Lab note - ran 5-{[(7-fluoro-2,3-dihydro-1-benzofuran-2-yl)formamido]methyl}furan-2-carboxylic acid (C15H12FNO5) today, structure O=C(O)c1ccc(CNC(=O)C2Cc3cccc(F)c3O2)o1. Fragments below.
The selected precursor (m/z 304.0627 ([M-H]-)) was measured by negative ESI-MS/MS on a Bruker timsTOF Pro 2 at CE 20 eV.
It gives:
mz,intensity
96.045,27
125.041,5
135.032,4
136.041,6
180.046,100
240.067,27
260.072,49
304.064,5
CCS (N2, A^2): 177.9
